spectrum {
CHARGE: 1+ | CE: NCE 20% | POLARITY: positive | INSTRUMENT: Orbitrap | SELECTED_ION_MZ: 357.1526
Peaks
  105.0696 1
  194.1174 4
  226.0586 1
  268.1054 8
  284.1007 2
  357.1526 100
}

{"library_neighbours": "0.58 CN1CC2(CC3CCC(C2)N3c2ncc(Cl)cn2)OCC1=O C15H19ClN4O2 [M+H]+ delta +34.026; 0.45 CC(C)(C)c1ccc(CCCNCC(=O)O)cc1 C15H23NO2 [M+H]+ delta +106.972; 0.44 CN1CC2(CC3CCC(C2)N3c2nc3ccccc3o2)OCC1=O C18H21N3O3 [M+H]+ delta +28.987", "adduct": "[M+H]+", "formula": "C16H19F3N4O2", "fragments": "268.1054 C13H13F3N3+; 194.1174 C11H16NO2+", "smiles": "CN1CC2(CC3CCC(C2)N3c2nccc(C(F)(F)F)n2)OCC1=O"}
